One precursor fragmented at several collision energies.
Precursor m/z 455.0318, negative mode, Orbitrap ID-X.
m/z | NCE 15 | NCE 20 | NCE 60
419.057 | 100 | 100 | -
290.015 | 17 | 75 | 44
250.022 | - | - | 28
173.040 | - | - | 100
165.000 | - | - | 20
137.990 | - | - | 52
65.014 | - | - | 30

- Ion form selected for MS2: [M+Cl]-
- Which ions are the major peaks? 419.057 C19H14ClF2N4OS-
- Anyone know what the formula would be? C19H15ClF2N4OS
- Top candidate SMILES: n1cnc(NCc2ccc(Cl)cc2)cc1SCC(=O)Nc1cc(F)ccc1F
